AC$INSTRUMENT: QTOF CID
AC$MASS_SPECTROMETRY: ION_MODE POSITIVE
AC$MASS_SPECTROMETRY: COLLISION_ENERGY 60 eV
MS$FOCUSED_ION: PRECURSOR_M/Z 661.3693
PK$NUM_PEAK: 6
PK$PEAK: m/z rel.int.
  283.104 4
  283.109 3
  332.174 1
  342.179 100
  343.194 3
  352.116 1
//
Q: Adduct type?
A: [2M+Na]+
Q: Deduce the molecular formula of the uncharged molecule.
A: C17H25N3O3
